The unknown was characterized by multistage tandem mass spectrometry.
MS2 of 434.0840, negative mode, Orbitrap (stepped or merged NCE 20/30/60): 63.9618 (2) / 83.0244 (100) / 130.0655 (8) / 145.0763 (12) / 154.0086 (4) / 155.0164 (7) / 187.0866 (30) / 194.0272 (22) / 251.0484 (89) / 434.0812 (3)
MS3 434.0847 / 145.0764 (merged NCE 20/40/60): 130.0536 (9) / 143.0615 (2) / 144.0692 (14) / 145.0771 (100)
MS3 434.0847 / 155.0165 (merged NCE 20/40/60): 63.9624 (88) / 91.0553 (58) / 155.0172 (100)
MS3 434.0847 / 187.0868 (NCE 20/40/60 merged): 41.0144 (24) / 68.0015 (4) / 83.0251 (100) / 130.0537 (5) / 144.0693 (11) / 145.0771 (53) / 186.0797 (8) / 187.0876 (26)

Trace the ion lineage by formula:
C19H20N3O5S2-, minus C12H13N3O3S gives C7H7O2S-
{"adduct": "[M-H]-", "formula": "C19H21N3O5S2", "smiles": "Cc1ccc(S(=O)(=O)Cc2noc(CCNS(=O)(=O)c3ccc(C)cc3)n2)cc1", "name": "4-METHYL-N-(2-{3-[(4-METHYLBENZENESULFONYL)METHYL]-1,2,4-OXADIAZOL-5-YL}ETHYL)BENZENE-1-SULFONAMIDE"}
